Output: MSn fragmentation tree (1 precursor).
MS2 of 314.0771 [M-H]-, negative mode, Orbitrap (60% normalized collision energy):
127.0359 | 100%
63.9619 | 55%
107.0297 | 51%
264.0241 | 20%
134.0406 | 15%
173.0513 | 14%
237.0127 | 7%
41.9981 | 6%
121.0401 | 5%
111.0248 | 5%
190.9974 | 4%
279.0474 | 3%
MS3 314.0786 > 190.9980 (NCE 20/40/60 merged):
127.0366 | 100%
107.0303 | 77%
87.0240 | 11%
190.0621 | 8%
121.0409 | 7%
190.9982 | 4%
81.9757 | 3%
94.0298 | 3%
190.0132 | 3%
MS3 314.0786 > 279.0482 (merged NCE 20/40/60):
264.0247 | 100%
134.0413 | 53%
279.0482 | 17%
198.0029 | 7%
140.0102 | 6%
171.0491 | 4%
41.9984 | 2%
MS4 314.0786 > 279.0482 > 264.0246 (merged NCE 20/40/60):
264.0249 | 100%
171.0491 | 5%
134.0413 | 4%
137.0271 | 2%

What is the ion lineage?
C13H14F2N3O2S- -(C6H9N3)-> C7H5F2O2S-
C13H14F2N3O2S- -(CH4F)-> C12H10FN3O2S- -(CH3)-> C11H7FN3O2S-
{"formula": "C13H15F2N3O2S", "smiles": "CCc1nn(C)cc1NS(=O)(=O)c1cc(C)c(F)cc1F"}
